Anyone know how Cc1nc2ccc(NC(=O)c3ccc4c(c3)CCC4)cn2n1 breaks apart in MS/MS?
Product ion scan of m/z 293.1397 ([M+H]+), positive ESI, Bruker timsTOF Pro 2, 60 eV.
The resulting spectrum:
Dominant, > 30 %: 91.055 [C7H7+] / 115.055 [C9H7+] / 117.071 [C9H9+] / 145.067 [C10H9O+]
Intermediate, 5–30 %: 107.024 / 148.075 [C9H10NO+] / 149.082 [C7H9N4+] / 175.062 [C8H7N4O+]
